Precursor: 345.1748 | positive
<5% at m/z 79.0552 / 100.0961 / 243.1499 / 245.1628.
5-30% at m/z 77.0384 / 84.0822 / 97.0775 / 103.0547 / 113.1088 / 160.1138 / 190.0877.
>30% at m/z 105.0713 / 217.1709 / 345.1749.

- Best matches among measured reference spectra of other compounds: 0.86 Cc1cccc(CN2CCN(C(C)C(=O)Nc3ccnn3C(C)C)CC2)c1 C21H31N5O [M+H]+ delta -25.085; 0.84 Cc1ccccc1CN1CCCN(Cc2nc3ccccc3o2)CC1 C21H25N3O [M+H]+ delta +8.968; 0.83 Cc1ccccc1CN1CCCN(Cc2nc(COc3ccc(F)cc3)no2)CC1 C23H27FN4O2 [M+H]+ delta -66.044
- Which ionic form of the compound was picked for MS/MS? [M+H]+
- Formulas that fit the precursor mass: C10H26ClFN8S (+0.4 ppm), C18H24N4OS (+1.3 ppm), C15H22F6N2 (-3.5 ppm), C16H29N2O2PS (-3.5 ppm), C15H22F2N4O3 (+4.4 ppm); 50 CHNOPSFCl formulas within 10 ppm
- What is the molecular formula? C18H24N4OS
- Any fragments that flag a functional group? 77.0384 = phenyl
- Substructure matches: amide, tertiary amine, benzene ring, thiazole
- SMILES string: Cc1ccccc1CN1CCCN(CC(=O)Nc2nccs2)CC1
- Identify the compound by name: 2-{4-[(2-methylphenyl)methyl]-1,4-diazepan-1-yl}-N-(1,3-thiazol-2-yl)acetamide
- Which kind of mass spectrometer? Bruker timsTOF Pro 2
- Which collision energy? 20/40/60 eV combined
- Collision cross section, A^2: 179.5
